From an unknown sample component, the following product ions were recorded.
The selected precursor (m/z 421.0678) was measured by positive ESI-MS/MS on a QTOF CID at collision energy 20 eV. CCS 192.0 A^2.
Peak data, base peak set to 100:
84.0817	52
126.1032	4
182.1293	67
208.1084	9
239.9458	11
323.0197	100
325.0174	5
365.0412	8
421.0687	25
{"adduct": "[M+H]+", "formula": "C18H18BrFN4O2", "smiles": "CCc1nc(C2CCCCN2C(=O)c2cc3c(F)cc(Br)cc3[nH]2)no1"}
